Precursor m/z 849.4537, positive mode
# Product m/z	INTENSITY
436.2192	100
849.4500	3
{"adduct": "[2M+Na]+", "formula": "C23H31N3O4", "instrument": "Bruker timsTOF Pro 2", "collision_energy": "stepped 20/40/60 eV", "ccs": "288.3"}
